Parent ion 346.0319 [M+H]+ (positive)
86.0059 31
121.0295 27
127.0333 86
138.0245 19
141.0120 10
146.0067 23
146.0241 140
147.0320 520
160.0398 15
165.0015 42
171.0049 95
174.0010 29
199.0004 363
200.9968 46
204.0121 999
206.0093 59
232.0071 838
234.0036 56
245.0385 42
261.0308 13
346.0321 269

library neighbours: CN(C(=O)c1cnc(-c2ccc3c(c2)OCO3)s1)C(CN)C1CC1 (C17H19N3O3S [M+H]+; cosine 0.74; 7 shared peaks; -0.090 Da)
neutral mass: 345.0242
formula: C15H11N3O3S2
groups: amide, benzene ring, thiazole
name: 2-(1,3-dioxaindan-5-yl)-N-methyl-N-(1,3-thiazol-2-yl)-1,3-thiazole-5-carboxamide
smiles: CN(C(=O)c1cnc(-c2ccc3c(c2)OCO3)s1)c1nccs1
instrument: Bruker timsTOF Pro 2
collision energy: 20/40/60 eV combined
ccs: 177.3
